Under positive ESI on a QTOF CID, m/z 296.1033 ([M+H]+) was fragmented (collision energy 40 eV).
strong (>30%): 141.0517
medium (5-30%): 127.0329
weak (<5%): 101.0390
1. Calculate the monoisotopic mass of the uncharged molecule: 295.0955
2. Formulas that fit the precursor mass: C16H13N3O3 (+1.1 ppm), C14H15F2N3S (+1.9 ppm), C14H18NO4P (-4.5 ppm), C10H18ClN3O5 (+8.6 ppm); 35 CHNOPSFCl formulas within 10 ppm
3. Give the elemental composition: C14H15F2N3S
4. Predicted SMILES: Cc1cc(F)c(CNCc2nnc(C3CC3)s2)c(F)c1
